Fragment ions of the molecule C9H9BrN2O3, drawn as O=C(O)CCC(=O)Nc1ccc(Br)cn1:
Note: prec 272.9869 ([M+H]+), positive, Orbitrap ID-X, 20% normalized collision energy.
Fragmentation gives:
101.0232 / 24 "C4H5O3+"
172.9709 / 100 "C5H6BrN2+"
194.9903 / 8
208.9712 / 4 "C8H6BrN2+"
226.9817 / 54 "C8H8BrN2O+"
254.9764 / 57 "C9H8BrN2O2+"
272.9872 / 33 "C9H10BrN2O3+"
